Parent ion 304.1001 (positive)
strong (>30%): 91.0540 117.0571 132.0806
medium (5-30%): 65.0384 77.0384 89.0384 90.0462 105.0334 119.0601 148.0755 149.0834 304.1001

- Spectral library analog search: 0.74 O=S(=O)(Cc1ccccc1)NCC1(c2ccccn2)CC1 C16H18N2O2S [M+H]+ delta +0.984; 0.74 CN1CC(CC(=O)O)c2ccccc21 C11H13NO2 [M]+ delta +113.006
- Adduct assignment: [M+H]+
- What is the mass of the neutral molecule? 303.0929
- Which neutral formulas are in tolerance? C16H17NO3S (-0.3 ppm), C14H11F2N5O (-1.1 ppm), C11H18ClN5OS (+2.5 ppm), C9H17N7OS2 (-2.6 ppm), C13H18FNO4S (-4.1 ppm); 25 CHNOPSFCl formulas within 5 ppm
- What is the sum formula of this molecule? C16H17NO3S
- Which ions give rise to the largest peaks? 149.0834 C9H11NO+, 148.0755 C9H10NO+, 132.0806 C9H10N+, 117.0571 C8H7N+, 105.0334 C7H5O+, 91.0540 C7H7+, 89.0384 C7H5+, 77.0384 C6H5+
- Which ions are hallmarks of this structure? 105.0334 = benzoyl; 77.0384 = phenyl
- Functional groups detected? ketone; sulfonamide; benzene ring
- What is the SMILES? Cc1ccc(S(=O)(=O)N(C)CC(=O)c2ccccc2)cc1
- Instrument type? Orbitrap ID-X, MSn scans merged into one pseudo-MS2
- CE: NCE 15/20/40/60 merged
